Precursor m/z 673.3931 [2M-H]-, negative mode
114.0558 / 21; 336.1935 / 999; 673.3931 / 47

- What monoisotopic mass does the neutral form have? 337.2002
- What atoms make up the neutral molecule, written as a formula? C17H27N3O4
- Composition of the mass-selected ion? C34H53N6O8-
- Assign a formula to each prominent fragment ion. 336.1935 C17H26N3O4-
- Substructure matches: carboxylic acid; amide; urea; pyrrolidine
- Structure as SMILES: O=C(O)C1CCN(C(=O)NC2CCN(C(=O)C3CCCCC3)C2)C1
- Instrument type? Bruker timsTOF Pro 2
- Which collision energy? 20 eV
- CCS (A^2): 262.7
